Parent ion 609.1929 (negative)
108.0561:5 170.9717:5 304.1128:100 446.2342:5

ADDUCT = [2M-H]-
FORMULA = C15H16FN3OS
RDBE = 9
GROUPS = urea, benzene ring, thiazole, aryl fluoride
SMILES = Cc1nc(NC(=O)NC2CCc3cc(F)ccc32)sc1C
INSTRUMENT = Bruker timsTOF Pro 2
COLLISION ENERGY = stepped 20/40 eV
CCS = 264.3
